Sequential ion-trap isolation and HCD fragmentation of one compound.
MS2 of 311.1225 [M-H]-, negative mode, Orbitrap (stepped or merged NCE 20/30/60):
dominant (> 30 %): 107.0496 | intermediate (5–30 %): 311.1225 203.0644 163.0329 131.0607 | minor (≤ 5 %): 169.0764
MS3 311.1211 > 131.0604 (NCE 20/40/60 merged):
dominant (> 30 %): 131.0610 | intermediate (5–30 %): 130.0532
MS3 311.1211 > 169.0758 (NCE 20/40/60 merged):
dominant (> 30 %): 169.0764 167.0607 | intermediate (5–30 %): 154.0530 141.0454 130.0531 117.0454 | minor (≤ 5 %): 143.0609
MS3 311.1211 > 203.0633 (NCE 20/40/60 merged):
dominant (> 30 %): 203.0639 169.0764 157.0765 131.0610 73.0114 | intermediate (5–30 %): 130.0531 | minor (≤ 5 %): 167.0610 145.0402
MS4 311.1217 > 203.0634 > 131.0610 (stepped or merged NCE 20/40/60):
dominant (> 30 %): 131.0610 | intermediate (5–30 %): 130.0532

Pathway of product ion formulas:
C18H19N2OS- -(C10H12OS)-> C8H7N2-
C18H19N2OS- -(C7H8O)-> C11H11N2S- -(C3H4S)-> C8H7N2-
{"formula": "C18H20N2OS", "smiles": "C(COc1cccc(C)c1)CSCc1nc2ccccc2[nH]1"}
